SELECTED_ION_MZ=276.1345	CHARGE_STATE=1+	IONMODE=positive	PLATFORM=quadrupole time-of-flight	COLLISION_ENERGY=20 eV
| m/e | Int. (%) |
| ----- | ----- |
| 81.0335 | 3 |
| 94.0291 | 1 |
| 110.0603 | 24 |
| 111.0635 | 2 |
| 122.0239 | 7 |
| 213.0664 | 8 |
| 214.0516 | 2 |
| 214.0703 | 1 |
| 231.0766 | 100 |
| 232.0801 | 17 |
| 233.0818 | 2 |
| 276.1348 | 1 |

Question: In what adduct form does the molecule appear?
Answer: [M+H]+
Question: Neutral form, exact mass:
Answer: 275.1270
Question: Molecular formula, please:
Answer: C14H17N3O3
Question: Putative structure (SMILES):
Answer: CN(C)C(CNC(=O)c1ncccc1O)c1ccco1
